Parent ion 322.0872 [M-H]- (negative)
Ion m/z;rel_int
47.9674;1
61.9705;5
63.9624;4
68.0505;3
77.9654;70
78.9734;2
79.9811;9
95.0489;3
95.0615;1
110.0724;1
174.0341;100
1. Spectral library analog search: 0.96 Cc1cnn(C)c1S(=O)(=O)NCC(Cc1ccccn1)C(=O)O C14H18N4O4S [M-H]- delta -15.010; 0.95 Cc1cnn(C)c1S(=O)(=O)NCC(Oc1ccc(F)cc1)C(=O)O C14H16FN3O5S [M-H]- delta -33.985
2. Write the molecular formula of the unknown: C14H17N3O4S
3. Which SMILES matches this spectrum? Cc1cnn(C)c1S(=O)(=O)NCC(C(=O)O)c1ccccc1
4. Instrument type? Orbitrap ID-X, MSn scans merged into one pseudo-MS2
5. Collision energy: NCE 15/20/40/60 merged
